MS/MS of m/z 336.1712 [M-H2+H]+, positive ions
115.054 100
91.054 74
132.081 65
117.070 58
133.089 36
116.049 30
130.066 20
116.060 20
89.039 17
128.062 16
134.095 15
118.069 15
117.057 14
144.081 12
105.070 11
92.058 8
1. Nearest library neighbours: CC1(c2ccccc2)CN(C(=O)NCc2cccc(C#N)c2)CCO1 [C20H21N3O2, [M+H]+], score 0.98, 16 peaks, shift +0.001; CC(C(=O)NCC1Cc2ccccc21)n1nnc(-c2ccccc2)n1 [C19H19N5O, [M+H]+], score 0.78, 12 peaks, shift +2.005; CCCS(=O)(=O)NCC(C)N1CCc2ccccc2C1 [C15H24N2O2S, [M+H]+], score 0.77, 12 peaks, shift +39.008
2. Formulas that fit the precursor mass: C15H26F3N3S (-1.1 ppm), C20H23N3O2 (+1.6 ppm), C12H27N5O4S (+3.6 ppm), C15H24ClN7 (+4.2 ppm); 29 CHNOPSFCl formulas within 10 ppm
3. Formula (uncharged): C20H23N3O2
4. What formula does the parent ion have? C20H22N3O2+
5. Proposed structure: CNC(=O)CNC(=O)c1cccc(NC2CC(c3ccccc3)C2)c1
6. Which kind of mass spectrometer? Bruker timsTOF Pro 2
7. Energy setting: 60 eV
8. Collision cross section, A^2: 177.1
